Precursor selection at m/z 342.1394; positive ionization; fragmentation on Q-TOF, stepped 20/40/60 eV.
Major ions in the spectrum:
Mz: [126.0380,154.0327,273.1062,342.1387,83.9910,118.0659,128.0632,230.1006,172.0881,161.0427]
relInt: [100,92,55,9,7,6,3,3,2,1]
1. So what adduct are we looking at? [M+H]+
2. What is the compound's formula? C17H19N5OS
3. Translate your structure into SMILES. CCCc1ncc(C(=O)NCc2ccccc2Cn2cncn2)s1
